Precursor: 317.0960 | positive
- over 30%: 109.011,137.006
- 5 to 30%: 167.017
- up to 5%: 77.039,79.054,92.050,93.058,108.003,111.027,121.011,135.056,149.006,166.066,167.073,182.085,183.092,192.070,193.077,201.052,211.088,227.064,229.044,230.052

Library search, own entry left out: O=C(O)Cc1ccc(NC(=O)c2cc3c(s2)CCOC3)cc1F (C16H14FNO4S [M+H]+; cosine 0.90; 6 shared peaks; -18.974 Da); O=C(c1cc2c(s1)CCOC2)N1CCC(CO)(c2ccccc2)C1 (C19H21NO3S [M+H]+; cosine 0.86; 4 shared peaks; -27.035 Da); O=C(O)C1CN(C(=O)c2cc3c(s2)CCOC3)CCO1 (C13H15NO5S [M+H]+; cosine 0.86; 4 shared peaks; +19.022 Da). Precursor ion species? [M+H]+. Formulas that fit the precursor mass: C11H19F3N2OS2 (-1.2 ppm), C16H16N2O3S (+1.8 ppm), C14H13FN6S (-6.1 ppm), C9H17FN2O9 (-9.8 ppm); 64 CHNOPSFCl formulas within 10 ppm. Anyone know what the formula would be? C16H16N2O3S. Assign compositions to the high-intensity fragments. 167.017 C8H7O2S+; 137.006 C7H5OS+; 109.011 C6H5S+. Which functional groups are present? amide, benzene ring, thiophene. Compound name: N-(3-acetamidophenyl)-4H,6H,7H-thieno[3,2-c]pyran-2-carboxamide. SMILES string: CC(=O)Nc1cccc(NC(=O)c2cc3c(s2)CCOC3)c1. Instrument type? Bruker timsTOF Pro 2. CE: 60 eV. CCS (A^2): 176.3.
